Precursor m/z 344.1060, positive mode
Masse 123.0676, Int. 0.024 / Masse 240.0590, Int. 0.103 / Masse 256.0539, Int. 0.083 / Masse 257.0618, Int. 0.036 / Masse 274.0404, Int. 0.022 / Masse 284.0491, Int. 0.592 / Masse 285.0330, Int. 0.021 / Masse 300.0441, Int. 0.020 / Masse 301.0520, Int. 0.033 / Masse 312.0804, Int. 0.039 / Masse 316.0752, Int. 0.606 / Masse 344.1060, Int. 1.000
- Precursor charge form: [M+H]+
- Candidate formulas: C9H18F5N3O3S (-0.5 ppm), C17H17N3O3S (-1.0 ppm), C13H21F3NO2PS (+1.3 ppm), C11H20Cl2FN5O2 (+2.7 ppm); 39 CHNOPSFCl formulas within 5 ppm
- Top-ranked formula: C17H17N3O3S
- Exercise: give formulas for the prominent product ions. 316.0752 C15H14N3O3S+; 284.0491 C14H10N3O2S+; 240.0590 C13H10N3S+
- Any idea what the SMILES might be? CCOC(=O)c1sc2ncnc(Nc3ccccc3OC)c2c1C
- Annotated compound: ethyl 4-(2-methoxyanilino)-5-methylthieno[2,3-d]pyrimidine-6-carboxylate
- Instrument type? Orbitrap ID-X
- CE: NCE 20/45/60 merged
